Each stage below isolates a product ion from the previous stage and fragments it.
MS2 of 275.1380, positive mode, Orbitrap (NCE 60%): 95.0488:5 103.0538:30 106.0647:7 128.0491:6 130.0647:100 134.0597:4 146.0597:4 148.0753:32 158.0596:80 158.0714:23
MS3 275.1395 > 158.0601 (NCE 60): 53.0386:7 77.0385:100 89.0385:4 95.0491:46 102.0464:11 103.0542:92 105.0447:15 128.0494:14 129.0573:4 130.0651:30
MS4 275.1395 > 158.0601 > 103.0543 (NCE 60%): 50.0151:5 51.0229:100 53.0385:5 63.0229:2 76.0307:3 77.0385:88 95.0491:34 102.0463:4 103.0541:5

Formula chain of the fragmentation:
C15H19N2O3+ -(C5H11NO2)-> C10H8NO+ -(C2HNO)-> C8H7+
1. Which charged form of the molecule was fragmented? [M+H]+
2. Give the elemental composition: C15H18N2O3
3. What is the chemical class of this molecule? Carboxylic acids and derivatives
4. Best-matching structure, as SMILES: CC(C)C(NC(=O)c1ccc2ccn(C)c2c1)C(=O)O
